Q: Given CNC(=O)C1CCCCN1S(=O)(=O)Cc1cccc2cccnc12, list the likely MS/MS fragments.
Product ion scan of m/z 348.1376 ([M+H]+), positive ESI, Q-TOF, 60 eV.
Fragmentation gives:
# > 30 %
142.0657 [C10H8N+]
# 5–30 %
115.0546 141.0577 116.0510
CCS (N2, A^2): 171.4
